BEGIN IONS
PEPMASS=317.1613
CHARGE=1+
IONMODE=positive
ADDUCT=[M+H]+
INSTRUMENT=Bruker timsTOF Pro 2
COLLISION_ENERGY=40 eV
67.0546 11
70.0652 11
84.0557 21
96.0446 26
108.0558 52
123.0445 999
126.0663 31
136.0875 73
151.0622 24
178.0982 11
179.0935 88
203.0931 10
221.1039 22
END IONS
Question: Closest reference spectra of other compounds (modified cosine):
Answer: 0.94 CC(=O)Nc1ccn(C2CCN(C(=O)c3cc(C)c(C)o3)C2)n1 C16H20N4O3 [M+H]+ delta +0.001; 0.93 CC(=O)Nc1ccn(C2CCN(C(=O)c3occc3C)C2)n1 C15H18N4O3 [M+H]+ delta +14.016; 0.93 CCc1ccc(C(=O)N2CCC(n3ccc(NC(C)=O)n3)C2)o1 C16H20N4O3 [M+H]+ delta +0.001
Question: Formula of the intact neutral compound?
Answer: C16H20N4O3
Question: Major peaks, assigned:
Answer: 179.0935 C8H11N4O+, 136.0875 C7H10N3+, 123.0445 C7H7O2+
Question: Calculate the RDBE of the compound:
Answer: 9
Question: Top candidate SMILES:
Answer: CC(=O)Nc1ccn(C2CCN(C(=O)c3oc(C)cc3C)C2)n1
